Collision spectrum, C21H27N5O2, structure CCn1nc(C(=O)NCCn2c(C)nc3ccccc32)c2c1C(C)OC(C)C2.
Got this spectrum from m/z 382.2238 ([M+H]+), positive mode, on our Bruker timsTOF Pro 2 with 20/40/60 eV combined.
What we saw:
Dominant (over 30%) at m/z 250.1557 [C13H20N3O2+] 206.1295 [C11H16N3O+] 382.2245 [C21H28N5O2+] 162.1035 [C9H12N3+].
Intermediate (5 to 30%) at m/z 207.1136 [C11H15N2O2+] 134.0722 [C7H8N3+].
Collision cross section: 191.5
